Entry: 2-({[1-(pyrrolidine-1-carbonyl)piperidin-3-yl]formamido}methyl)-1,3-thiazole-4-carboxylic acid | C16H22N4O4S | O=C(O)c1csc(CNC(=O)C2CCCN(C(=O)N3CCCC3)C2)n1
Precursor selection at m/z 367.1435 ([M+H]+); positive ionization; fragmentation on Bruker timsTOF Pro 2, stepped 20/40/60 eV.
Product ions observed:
{"x": [72.081,84.081,98.007,98.061,112.077,123.093,138.997,141.997,166.991,181.134,208.091,209.129,252.080,278.060,296.070,367.145], "y": [0.06,0.07,0.06,0.45,0.05,0.11,0.04,0.37,0.05,0.08,0.11,1.00,0.29,0.24,0.11,0.79]}
Ion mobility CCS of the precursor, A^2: 177.0
